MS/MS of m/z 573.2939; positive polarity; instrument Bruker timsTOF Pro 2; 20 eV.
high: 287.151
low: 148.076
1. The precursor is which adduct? [2M+H]+
2. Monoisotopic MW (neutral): 286.1430
3. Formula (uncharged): C15H18N4O2
4. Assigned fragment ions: 287.151 C15H19N4O2+, 148.076 C9H10NO+
5. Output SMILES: Cc1c(NC(=O)C2NCCOc3ccccc32)cnn1C
